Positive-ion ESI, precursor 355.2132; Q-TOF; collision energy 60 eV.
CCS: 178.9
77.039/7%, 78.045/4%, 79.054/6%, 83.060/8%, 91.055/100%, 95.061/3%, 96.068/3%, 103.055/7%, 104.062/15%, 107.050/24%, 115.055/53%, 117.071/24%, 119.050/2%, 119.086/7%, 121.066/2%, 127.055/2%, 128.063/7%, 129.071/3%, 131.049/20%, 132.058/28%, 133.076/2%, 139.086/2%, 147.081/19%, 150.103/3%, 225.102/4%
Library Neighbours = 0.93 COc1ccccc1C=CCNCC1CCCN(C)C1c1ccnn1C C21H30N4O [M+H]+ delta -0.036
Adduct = [M+H]+
Neutral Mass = 354.2056
Formula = C20H26N4O2
Fragments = 132.058 C7H6N3+, 115.055 C9H7+, 91.055 C7H7+
Diagnostic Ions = 91.055 = benzyl/tropylium, 77.039 = phenyl
Groups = lactam, methoxy, secondary amine, benzene ring, imidazole
Smiles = COc1ccccc1C=CCNC1CCC(=O)N(C)C1c1nccn1C
Name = (5R,6R)-5-{[3-(2-methoxyphenyl)prop-2-en-1-yl]amino}-1-methyl-6-(1-methyl-1H-imidazol-2-yl)piperidin-2-one
